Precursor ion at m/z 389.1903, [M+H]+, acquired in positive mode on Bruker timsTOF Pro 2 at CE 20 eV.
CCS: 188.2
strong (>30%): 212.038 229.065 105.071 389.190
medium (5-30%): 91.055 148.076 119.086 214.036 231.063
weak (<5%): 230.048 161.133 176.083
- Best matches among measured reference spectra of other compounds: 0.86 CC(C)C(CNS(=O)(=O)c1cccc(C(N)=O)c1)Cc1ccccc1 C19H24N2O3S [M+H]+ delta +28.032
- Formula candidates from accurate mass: C21H28N2O3S (+2.5 ppm), C21H31ClF2S (+7.0 ppm), C18H30Cl2N4O (+8.6 ppm); 94 CHNOPSFCl formulas within 10 ppm
- Write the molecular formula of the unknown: C21H28N2O3S
- Which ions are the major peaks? 212.038 C9H10NO3S+; 148.076 C9H10NO+; 119.086 C9H11+; 105.071 C8H9+; 91.055 C7H7+
- Annotated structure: CC(=O)Nc1cc(S(=O)(=O)NCC(Cc2ccccc2)C(C)C)ccc1C
